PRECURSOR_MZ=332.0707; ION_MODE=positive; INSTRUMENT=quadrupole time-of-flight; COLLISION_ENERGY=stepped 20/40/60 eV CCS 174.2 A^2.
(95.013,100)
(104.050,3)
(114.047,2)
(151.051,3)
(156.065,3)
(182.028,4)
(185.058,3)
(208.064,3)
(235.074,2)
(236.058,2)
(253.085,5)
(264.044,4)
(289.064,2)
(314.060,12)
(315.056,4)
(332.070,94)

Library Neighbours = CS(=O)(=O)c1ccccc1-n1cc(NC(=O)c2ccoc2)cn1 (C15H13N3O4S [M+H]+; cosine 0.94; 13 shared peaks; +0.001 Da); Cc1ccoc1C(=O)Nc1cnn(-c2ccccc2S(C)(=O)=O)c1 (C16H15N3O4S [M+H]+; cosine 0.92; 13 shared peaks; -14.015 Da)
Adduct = [M+H]+
Candidate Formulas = C9H19Cl2N5O2S (-0.7 ppm), C15H13N3O4S (+2.3 ppm), C11H12F2N5O3P (-3.5 ppm), C15H16ClF2NOS (+7.6 ppm), C12H17N3O4S2 (-7.9 ppm); 77 CHNOPSFCl formulas within 10 ppm
Formula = C15H13N3O4S
Smiles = CS(=O)(=O)c1ccccc1-n1cc(NC(=O)c2ccco2)cn1
